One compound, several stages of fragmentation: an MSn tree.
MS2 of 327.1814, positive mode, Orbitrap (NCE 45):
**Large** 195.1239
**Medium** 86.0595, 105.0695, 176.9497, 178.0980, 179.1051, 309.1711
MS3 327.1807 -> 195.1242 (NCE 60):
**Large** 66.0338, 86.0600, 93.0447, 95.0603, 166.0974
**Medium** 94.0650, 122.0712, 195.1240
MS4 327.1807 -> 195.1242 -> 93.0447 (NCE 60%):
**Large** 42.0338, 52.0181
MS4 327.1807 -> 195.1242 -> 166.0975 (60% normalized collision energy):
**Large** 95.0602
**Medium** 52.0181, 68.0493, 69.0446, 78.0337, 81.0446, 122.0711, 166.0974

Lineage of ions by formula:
C18H23N4O2+ -(C9H8O)-> C9H15N4O+ -(C4H10N2O)-> C5H5N2+
C18H23N4O2+ -(C9H8O)-> C9H15N4O+ -(CH3N)-> C8H12N3O+
adduct	[M+H]+
formula	C18H22N4O2
smiles	O=C(CCc1ccccc1)NCc1nccc(N2CCOCC2)n1
